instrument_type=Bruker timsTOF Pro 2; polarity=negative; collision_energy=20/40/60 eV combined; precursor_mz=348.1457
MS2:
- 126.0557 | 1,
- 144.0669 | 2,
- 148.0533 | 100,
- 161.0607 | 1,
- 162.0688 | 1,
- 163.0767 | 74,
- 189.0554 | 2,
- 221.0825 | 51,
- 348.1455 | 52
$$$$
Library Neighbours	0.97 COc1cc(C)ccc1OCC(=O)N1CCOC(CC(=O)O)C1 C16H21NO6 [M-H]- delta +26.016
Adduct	[M-H]-
Formula	C18H23NO6
Smiles	CC=Cc1ccc(OCC(=O)N2CCOC(CC(=O)O)C2)c(OC)c1
